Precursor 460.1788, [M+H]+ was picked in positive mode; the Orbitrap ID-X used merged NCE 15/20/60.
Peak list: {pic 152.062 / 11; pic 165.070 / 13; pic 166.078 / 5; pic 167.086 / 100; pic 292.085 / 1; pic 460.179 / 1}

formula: C27H26ClN3O2
smiles: O=C1CC(N2CCN(C(c3ccccc3)c3ccccc3)CC2)C(=O)N1c1ccccc1Cl
name: 1-(2-chlorophenyl)-3-[4-(diphenylmethyl)piperazin-1-yl]pyrrolidine-2,5-dione
